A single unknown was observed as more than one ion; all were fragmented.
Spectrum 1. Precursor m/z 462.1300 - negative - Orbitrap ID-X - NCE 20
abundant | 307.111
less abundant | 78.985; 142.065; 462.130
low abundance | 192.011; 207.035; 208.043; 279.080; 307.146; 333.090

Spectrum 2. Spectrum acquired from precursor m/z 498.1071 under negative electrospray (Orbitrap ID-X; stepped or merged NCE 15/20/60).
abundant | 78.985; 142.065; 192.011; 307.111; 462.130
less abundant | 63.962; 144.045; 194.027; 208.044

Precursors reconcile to 463.1373 from 462.1300 as [M-H]-; 463.1377 from 498.1071 as [M+Cl]-.
Assigned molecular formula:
C22H23F2N3O4S
Fragment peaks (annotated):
from the [M-H]- precursor, 333.090 C16H17N2O4S-, 78.985 CH3O2S-
Predicted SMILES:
O=S(=O)(CC(=O)Nc1ccc(F)cc1F)c1cn(CC(=O)N(CC)CC)c2ccccc12
